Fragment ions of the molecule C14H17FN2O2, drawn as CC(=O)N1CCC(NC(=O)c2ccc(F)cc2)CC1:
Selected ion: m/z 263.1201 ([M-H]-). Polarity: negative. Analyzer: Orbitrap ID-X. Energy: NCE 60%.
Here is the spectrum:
peak_mz = [95.030,41.998,58.029,70.029,125.071]
rel = [100,48,10,10,5]
